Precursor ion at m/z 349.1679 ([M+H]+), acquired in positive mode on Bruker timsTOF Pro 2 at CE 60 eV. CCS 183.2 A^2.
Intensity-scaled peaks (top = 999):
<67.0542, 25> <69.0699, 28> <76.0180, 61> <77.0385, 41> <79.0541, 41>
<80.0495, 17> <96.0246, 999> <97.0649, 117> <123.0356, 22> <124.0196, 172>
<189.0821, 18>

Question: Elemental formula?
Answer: C17H21FN4O3
Question: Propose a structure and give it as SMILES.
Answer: CC(C)c1noc(C(NC(=O)c2ccc(F)cn2)C2CCOCC2)n1
